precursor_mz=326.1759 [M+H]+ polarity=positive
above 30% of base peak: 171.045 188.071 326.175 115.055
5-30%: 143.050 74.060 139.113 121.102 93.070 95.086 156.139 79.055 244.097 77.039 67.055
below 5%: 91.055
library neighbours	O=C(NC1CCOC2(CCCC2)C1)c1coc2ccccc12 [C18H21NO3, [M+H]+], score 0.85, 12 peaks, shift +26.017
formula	C20H23NO3
fragments	188.071 C11H10NO2+; 171.045 C11H7O2+; 115.055 C9H7+
smiles	O=C(NC1CCOC2(CCCC2)C1)c1ccc2ccccc2c1O
instrument	Bruker timsTOF Pro 2
collision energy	20/40/60 eV combined
ccs	178.6
